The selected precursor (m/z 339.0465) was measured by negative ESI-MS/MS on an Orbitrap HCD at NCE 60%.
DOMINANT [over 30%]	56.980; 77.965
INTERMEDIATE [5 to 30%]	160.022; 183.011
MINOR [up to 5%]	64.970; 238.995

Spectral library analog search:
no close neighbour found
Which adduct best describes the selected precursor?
[M-H]-
Q: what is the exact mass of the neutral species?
340.0551
Which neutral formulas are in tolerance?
C22H9FO3 (+0.6 ppm), C17H13ClN4S (-3.4 ppm), C16H10FN4O2P (+3.6 ppm), C14H16N2O4S2 (-4.0 ppm); 57 CHNOPSFCl formulas within 5 ppm
Assigned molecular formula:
C14H16N2O4S2
Identify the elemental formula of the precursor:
C14H15N2O4S2-
Putative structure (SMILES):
CC(C)C(NS(=O)(=O)c1cnc(-c2ccccc2)s1)C(=O)O
